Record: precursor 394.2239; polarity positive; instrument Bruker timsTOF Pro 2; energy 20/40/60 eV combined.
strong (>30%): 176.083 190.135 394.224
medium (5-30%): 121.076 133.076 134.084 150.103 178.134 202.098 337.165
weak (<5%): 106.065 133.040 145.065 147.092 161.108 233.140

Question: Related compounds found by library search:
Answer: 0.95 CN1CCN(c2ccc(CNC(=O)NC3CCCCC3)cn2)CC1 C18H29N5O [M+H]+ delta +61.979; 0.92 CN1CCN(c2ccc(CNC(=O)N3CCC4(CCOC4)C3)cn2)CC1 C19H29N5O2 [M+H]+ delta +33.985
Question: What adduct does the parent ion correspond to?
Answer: [M+H]+
Question: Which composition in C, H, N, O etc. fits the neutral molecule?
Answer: C22H27N5O2
Question: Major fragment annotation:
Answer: 337.165 C19H21N4O2+; 190.135 C11H16N3+; 176.083 C9H10N3O+
Question: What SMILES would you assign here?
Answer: C1CN(C)CCN1c1ccc(CNC(=O)NC(C)c2cc3ccccc3o2)cn1
Question: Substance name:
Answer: 3-[1-(1-benzofuran-2-yl)ethyl]-1-{[6-(4-methylpiperazin-1-yl)pyridin-3-yl]methyl}urea
